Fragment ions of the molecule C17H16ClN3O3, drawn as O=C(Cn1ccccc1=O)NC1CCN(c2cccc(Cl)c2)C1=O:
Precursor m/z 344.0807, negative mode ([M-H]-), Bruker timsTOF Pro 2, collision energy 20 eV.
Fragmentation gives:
strong (>30%): 235.029 [C11H8ClN2O2-] 249.044 [C12H10ClN2O2-] 344.081 [C17H15ClN3O3-]
medium (5-30%): 94.031 [C5H4NO-] 122.025 [C6H4NO2-] 126.012 [C6H5ClN-] 179.038 [C9H8ClN2-] 207.034 [C10H8ClN2O-]
Collision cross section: 184.8
